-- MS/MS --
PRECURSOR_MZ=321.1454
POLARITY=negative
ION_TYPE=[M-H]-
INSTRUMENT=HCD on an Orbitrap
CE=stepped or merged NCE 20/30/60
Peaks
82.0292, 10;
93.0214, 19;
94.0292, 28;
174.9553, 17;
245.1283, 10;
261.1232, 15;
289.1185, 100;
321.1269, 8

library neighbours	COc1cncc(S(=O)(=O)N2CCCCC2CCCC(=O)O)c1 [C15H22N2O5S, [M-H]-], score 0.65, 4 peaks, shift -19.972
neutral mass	322.1529
formula	C16H22N2O5
fragments	289.1185 C15H17N2O4-, 261.1232 C14H17N2O3-, 94.0292 C5H4NO-, 93.0214 C5H3NO-, 82.0292 C4H4NO-
groups	ester, amide, methoxy, pyridine
smiles	COC(=O)CCCNC(=O)c1ccnc(OC2CCOCC2)c1
